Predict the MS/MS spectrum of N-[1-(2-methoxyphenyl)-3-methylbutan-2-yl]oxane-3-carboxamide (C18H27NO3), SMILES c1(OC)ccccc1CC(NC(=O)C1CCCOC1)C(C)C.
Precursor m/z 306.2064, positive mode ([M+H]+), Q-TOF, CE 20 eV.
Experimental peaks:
strong (>30%): 121.066 [C8H9O+] 306.208 [C18H28NO3+]
medium (5-30%): 113.061 [C6H9O2+] 130.087 [C6H12NO2+] 177.128 [C12H17O+] 194.155 [C12H20NO+]
weak (<5%): 85.066 [C5H9O+] 91.055 [C7H7+]
CCS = 169.3
